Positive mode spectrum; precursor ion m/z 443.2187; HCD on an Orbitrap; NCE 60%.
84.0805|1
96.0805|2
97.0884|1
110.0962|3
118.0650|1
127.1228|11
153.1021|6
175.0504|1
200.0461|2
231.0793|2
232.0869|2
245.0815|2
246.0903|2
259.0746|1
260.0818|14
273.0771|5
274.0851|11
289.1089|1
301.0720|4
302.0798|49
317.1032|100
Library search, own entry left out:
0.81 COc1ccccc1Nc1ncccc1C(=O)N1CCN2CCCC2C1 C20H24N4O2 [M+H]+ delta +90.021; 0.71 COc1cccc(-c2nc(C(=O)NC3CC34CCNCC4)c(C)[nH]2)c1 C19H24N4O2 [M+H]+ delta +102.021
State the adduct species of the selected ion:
[M+H]+
State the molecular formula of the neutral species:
C25H26N6O2
Major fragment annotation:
317.1032 C18H13N4O2+; 302.0798 C17H10N4O2+; 260.0818 C16H10N3O+; 153.1021 C8H13N2O+; 127.1228 C7H15N2+
2D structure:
C#Cc1cccc(Nc2ncnc3cc(OC)c(NC(=O)N4CC5CCN(C)C5C4)cc23)c1
Molecule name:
Theliatinib
